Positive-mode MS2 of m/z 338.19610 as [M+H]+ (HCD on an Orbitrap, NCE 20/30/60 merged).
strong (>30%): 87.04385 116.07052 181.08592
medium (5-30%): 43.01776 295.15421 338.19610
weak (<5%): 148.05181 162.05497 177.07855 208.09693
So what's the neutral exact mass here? 337.1889. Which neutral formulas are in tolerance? C18H27NO5 (-0.3 ppm), C12H28N5O4P (+2.8 ppm), C19H28FNOS (+3.7 ppm), C19H23N5O (-4.3 ppm); 12 CHNOPSFCl formulas within 5 ppm. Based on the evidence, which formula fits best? C18H27NO5. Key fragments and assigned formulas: 295.15421 C16H23O5+; 208.09693 C11H14NO3+; 181.08592 C10H13O3+; 177.07855 C10H11NO2+; 148.05181 C9H8O2+; 116.07052 C5H10NO2+; 87.04385 C4H7O2+; 43.01776 C2H3O+. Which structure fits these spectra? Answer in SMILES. COc1cc(C2NCCC3(OCCO3)C2(C)C)cc(OC)c1OC. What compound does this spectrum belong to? 6,6-dimethyl-7-(3,4,5-trimethoxyphenyl)-1,4-dioxa-8-azaspiro[4.5]decane.
